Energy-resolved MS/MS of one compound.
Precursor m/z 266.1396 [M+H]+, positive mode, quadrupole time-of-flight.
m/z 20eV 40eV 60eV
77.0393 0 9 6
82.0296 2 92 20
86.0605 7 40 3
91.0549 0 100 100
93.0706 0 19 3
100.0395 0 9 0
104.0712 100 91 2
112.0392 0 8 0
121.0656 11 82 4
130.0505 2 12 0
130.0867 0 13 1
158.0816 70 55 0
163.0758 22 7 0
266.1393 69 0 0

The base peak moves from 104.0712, C4H10NO2+, at the lowest energy to 91.0549, C7H7+, at the highest.
FRAGMENTS: 163.0758 C10H11O2+, 158.0816 C7H12NO3+, 130.0867 C6H12NO2+, 130.0505 C5H8NO3+, 121.0656 C8H9O+, 104.0712 C4H10NO2+, 93.0706 C7H9+, 91.0549 C7H7+
FORMULA: C14H19NO4
SMILES: Cc1cccc(OCCC(=O)N2CC(O)(CO)C2)c1
